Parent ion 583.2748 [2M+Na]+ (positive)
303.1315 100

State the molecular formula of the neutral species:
C14H20N2O4
Instrument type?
Bruker timsTOF Pro 2
Collision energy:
stepped 20/40/60 eV
Collision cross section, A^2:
253.6
